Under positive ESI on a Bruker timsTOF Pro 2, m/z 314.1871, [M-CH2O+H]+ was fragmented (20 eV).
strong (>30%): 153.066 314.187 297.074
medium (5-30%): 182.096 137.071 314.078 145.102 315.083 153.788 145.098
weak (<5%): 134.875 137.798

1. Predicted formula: C19H25N3O3
2. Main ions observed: 153.066 C7H9N2O2+, 145.102 C11H13+, 137.071 C7H9N2O+
3. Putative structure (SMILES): COCCn1ccc(C(=O)N2CC(C)CC2c2ccc(OC)cc2)n1
